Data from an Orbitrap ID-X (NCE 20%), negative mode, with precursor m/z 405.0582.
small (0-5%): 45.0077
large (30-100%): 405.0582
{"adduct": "[M-H]-", "formula": "C18H18N2O5S2", "precursor_ion": "C18H17N2O5S2-"}
